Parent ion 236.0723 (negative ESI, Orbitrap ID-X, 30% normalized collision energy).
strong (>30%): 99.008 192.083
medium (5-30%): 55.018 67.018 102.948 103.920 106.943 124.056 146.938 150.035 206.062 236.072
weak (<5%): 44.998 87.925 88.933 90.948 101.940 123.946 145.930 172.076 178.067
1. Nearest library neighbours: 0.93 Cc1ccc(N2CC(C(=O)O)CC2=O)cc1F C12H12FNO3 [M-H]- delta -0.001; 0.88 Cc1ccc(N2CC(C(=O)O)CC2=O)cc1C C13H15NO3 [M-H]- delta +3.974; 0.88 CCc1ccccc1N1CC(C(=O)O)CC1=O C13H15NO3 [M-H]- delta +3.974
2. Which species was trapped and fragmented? [M-H]-
3. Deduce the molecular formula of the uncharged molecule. C12H12FNO3
4. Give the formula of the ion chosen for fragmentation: C12H11FNO3-
5. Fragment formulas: 192.083 C11H11FNO-; 124.056 C7H7FN-; 99.008 C4H3O3-
6. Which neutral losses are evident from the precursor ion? CO2 (carbon dioxide) to 192.083
7. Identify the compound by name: 1-(4-fluoro-3-methylphenyl)-5-oxopyrrolidine-3-carboxylic acid
8. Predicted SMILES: Cc1cc(N2CC(C(=O)O)CC2=O)ccc1F
